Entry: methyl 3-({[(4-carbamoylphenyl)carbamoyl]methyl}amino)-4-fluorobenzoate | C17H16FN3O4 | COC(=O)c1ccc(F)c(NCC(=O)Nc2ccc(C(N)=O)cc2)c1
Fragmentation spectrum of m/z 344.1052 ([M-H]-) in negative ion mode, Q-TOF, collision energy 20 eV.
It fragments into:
136.0410[10] 159.0562[3] 161.0357[4] 294.0884[7] 296.1039[45]
324.0992[100] 344.1055[7]
Ion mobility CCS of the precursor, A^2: 188.7
